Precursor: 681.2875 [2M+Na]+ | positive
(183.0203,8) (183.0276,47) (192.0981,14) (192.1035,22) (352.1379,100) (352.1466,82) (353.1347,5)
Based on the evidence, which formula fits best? C16H19N5O3. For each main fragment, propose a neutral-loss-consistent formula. 352.1379 C16H19N5NaO3+; 183.0276 C7H4N4NaO+. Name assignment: 3-(2-methoxyethyl)-3-[(5-methylfuran-2-yl)methyl]-1-{[1,2,4]triazolo[4,3-a]pyridin-3-yl}urea. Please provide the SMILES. COCCN(Cc1ccc(C)o1)C(=O)Nc1nnc2ccccn12. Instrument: Bruker timsTOF Pro 2. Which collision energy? 40 eV. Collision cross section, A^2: 265.1.
